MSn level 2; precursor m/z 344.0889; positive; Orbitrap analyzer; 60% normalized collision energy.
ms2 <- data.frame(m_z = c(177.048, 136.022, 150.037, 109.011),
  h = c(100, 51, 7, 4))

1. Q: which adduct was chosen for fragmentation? [M+H]+
2. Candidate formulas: C11H16F3N3O4S (+0.8 ppm), C17H17N3OS2 (+0.9 ppm), C13H20ClF2NO3S (-1.2 ppm), C12H9F4N7O (+3.4 ppm), C12H17F4N3S2 (+4.7 ppm); 42 CHNOPSFCl formulas within 5 ppm
3. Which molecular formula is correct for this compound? C17H17N3OS2
4. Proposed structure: CSc1ccccc1NC(=O)CN(C)c1nc2ccccc2s1
